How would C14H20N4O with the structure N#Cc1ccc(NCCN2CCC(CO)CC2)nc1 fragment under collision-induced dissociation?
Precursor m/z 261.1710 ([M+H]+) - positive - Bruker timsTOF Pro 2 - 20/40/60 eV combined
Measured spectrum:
MZ              norm. int. [%]  Ion
76.0186         2               C5H2N+
103.0297        15              C6H3N2+
119.0608        8               C7H7N2+
120.0569        6               C6H6N3+
129.0452        2               C8H5N2+
142.1230        6               C8H16NO+
146.0721        100             C8H8N3+
261.1718        25              C14H21N4O+
CCS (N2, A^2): 162.9
